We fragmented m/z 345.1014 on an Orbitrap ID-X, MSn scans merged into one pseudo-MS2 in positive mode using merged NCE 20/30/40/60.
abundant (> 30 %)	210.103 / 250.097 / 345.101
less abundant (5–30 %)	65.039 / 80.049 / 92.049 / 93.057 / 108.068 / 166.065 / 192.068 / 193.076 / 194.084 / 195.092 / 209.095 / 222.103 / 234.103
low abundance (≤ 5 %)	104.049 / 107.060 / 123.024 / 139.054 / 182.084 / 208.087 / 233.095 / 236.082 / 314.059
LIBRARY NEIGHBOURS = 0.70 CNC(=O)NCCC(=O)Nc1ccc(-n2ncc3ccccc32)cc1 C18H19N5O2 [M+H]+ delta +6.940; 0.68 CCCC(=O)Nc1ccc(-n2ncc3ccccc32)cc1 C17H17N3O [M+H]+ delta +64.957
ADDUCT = [M+H]+
FORMULA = C16H16N4O3S
PRECURSOR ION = C16H17N4O3S+
SMILES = CNS(=O)(=O)CC(=O)Nc1ccc(-n2ncc3ccccc32)cc1
